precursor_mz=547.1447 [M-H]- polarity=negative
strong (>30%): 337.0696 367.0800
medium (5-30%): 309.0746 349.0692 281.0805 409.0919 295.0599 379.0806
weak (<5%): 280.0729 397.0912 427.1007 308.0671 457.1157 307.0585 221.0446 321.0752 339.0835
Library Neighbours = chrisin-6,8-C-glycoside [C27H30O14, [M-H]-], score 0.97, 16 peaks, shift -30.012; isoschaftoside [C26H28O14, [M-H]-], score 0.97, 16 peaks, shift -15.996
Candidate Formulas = C22H26FN8O4PS (+0.1 ppm), C26H28O13 (-1.9 ppm), C20H27ClF2N8O4S (-2.3 ppm), C20H32ClF2N2O9P (+3.2 ppm), C28H23ClF2N6O2 (-3.5 ppm); 336 CHNOPSFCl formulas within 5 ppm
Formula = C26H28O13
Class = Flavonoids / Flavonoid glycosides
Smiles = O=c1cc(-c2ccccc2)oc2c(C3OCC(O)C(O)C3O)c(O)c(C3OC(CO)C(O)C(O)C3O)c(O)c12
Name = Chrysin 6-C-glucoside 8-C-arabinoside
Main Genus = Scutellaria
Instrument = Orbitrap ID-X
Collision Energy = NCE 45
